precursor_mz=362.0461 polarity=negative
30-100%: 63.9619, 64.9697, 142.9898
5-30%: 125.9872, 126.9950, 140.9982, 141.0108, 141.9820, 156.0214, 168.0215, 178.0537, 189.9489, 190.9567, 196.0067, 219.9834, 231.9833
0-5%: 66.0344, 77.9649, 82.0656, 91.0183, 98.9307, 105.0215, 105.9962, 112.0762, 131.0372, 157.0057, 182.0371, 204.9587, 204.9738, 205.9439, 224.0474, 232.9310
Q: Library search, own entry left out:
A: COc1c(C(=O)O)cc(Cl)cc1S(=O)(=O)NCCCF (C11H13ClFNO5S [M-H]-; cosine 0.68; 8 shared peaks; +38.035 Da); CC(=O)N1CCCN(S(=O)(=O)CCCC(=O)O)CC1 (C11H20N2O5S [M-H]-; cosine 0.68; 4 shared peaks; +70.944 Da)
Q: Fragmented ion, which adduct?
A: [M-H]-
Q: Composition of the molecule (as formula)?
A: C14H18ClNO6S
Q: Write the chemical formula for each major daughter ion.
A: 178.0537 C6H12NO3S-; 142.9898 C6H4ClO2-; 126.9950 C6H4ClO-; 64.9697 HO2S-; 63.9619 O2S-
Q: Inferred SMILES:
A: COc1cc(S(=O)(=O)NC(C)C2CCOC2)c(Cl)cc1C(=O)O
Q: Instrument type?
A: Orbitrap ID-X
Q: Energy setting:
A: 60% (normalized)
